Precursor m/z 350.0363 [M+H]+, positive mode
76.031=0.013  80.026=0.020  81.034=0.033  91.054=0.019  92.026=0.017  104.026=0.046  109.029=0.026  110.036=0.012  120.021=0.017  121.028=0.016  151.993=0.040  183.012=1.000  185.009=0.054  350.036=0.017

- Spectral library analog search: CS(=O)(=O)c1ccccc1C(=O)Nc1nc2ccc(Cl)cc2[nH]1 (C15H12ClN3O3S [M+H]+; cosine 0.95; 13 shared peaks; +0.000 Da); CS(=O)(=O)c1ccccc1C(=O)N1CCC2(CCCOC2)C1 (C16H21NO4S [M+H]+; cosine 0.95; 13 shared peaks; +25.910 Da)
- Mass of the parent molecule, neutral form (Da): 349.0288
- Possible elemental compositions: C15H12ClN3O3S (+0.7 ppm), C8H12ClF3N5O3P (-8.1 ppm), C18H8FN3O2S (-8.9 ppm); 118 CHNOPSFCl formulas within 10 ppm
- Top-ranked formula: C15H12ClN3O3S
- Proposed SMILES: CS(=O)(=O)c1ccccc1C(=O)Nc1nc2c(Cl)cccc2[nH]1
- Which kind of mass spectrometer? Bruker timsTOF Pro 2
- CE: 20/40/60 eV combined
- Collision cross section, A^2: 169.4
